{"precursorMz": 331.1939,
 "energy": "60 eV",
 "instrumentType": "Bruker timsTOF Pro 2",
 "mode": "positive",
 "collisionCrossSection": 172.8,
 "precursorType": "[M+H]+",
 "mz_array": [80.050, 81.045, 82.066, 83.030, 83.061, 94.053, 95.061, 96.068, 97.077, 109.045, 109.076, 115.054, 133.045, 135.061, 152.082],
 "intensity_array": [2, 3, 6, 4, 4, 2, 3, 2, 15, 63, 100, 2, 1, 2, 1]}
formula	C18H23FN4O
smiles	Cn1nccc1CCNC(=O)NCC1(c2ccc(F)cc2)CCC1
